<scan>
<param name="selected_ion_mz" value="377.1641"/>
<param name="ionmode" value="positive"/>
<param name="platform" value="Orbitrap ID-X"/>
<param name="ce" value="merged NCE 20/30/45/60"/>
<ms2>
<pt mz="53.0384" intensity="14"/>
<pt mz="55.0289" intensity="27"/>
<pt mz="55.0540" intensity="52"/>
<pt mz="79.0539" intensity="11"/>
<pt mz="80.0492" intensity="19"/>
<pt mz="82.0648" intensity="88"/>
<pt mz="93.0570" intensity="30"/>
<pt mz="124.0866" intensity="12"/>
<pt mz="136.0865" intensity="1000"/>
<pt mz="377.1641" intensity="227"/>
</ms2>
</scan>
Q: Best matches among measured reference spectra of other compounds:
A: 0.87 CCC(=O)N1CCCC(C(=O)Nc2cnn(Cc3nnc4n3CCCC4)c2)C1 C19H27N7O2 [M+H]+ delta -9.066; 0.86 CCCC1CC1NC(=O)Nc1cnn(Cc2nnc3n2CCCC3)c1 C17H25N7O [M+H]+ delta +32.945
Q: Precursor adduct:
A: [M+H]+
Q: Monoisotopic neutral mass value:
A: 376.1572
Q: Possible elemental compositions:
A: C12H23F3N4O6 (-0.4 ppm), C16H18F2N8O (-0.9 ppm), C13H27F3N4OS2 (-2.7 ppm), C13H24F4N4O2S (+3.2 ppm); 49 CHNOPSFCl formulas within 5 ppm
Q: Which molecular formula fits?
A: C16H18F2N8O
Q: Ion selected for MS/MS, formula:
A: C16H19F2N8O+
Q: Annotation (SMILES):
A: O=C(Nc1cnn(Cc2nnc3n2CCCC3)c1)c1ccnn1CC(F)F
